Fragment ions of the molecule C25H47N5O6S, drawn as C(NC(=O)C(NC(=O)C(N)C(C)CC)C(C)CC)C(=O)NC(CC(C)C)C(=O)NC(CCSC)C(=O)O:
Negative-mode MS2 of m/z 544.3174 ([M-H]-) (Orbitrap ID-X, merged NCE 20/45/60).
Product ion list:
- 5-30%: 442.188, 226.156 [C11H20N3O2-], 217.138 [C10H21N2OS-], 129.103 [C6H13N2O-], 46.996 [CH3S-]
- >30%: 544.315 [C25H46N5O6S-], 416.209, 299.071, 274.158 [C12H24N3O2S-], 273.091 [C11H17N2O4S-], 242.187 [C12H24N3O2-], 148.043 [C5H10NO2S-]
